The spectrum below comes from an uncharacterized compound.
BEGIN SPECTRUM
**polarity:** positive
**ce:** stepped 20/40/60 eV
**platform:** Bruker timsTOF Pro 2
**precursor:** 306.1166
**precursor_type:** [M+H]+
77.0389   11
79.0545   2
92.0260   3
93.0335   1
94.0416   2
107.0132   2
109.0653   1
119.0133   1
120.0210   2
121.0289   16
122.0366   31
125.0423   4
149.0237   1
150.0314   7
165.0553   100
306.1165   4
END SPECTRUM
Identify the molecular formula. C16H19NO3S. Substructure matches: amide, methoxy, benzene ring, thiophene. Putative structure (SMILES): c1(C(=O)Nc2sc(C)c(C)c2C)cccc(OC)c1OC.
